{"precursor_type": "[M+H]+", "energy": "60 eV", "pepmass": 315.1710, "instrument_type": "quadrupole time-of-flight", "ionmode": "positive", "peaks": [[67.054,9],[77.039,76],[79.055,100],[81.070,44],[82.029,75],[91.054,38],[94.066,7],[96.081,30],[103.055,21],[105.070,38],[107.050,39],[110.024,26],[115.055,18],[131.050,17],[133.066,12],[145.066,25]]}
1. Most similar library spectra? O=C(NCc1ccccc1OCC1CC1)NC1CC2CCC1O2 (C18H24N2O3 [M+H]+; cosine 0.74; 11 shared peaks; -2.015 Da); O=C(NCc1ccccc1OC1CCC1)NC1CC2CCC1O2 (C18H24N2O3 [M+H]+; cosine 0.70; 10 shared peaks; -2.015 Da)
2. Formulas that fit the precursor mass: C18H22N2O3 (+2.2 ppm), C11H19FN8O2 (+7.1 ppm), C13H28F2N2S2 (-7.9 ppm), C11H27N2O6P (+9.7 ppm); 36 CHNOPSFCl formulas within 10 ppm
3. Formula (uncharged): C18H22N2O3
4. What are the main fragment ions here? 82.029 C4H4NO+, 79.055 C6H7+, 77.039 C6H5+
5. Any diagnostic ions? 77.039 = phenyl
6. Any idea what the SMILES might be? Cc1cc(C(=O)N(C)C2CC(Oc3ccccc3)C2(C)C)on1
